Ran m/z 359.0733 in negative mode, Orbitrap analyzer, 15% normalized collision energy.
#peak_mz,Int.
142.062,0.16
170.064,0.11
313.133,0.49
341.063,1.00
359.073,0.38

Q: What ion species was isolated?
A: [M-H]-
Q: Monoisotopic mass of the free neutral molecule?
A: 360.0815
Q: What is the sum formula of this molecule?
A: C14H19BCl2N2O4
Q: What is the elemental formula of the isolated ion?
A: C14H18BCl2N2O4-
Q: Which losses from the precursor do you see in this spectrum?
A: H2O (water) to 341.063
Q: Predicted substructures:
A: amide; benzene ring; aryl chloride
Q: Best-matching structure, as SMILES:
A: CC(C)CC(NC(=O)CNC(=O)c1cc(Cl)ccc1Cl)B(O)O
Q: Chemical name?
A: Ixazomib
